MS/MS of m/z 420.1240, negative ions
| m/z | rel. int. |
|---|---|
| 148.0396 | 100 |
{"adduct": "[M+HCOO]-", "formula": "C18H21N3O4S", "groups": "amide, methoxy, sulfonamide, benzene ring, pyridine", "smiles": "C(C(=O)N1CCc2ccc(S(=O)(=O)NCC)cc21)c1ccc(OC)cn1", "instrument": "Orbitrap ID-X", "collision_energy": "NCE 60%"}
